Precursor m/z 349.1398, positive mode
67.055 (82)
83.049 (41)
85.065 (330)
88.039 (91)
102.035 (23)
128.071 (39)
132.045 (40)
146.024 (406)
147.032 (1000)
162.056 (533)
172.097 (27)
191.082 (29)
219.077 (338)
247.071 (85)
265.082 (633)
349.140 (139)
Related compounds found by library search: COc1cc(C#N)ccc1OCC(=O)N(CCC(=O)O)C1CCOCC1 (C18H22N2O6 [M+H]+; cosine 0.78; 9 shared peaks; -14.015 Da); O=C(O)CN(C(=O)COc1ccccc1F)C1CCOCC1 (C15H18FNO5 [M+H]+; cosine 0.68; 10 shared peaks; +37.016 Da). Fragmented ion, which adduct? [M+H]+. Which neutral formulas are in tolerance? C17H20N2O6 (+1.1 ppm), C11H26Cl2N4O4 (-1.7 ppm), C13H19F3N6S (-5.4 ppm), C21H20N2OS (+8.3 ppm); 86 CHNOPSFCl formulas within 10 ppm. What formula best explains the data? C17H20N2O6. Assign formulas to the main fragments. 265.082 C12H13N2O5+; 247.071 C12H11N2O4+; 219.077 C11H11N2O3+; 162.056 C9H8NO2+; 147.032 C8H5NO2+; 146.024 C8H4NO2+; 88.039 C3H6NO2+; 85.065 C5H9O+. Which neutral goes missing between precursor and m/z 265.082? C5H8O. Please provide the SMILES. COc1cc(C#N)ccc1OCC(=O)N(CC(=O)O)C1CCOCC1. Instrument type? Bruker timsTOF Pro 2. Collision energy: stepped 20/40/60 eV. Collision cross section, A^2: 186.5.
